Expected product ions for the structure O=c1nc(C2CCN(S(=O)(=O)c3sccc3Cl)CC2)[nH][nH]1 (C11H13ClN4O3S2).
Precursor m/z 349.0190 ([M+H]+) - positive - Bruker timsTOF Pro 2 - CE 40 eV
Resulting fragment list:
64.019 117
82.067 999 C5H8N+
107.048 270
114.092 178
143.064 249
178.084 318
CCS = 188.1
